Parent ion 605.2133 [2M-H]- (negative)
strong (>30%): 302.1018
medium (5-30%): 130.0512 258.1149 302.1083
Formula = C16H17NO5
Fragments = 302.1018 C16H16NO5-, 258.1149 C15H16NO3-, 130.0512 C5H8NO3-
Smiles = CC(C(=O)N1CCOC(C(=O)O)C1)c1cc2ccccc2o1
Name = 4-[2-(1-benzofuran-2-yl)propanoyl]morpholine-2-carboxylic acid
Instrument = Bruker timsTOF Pro 2
Collision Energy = 40 eV
Ccs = 232.9
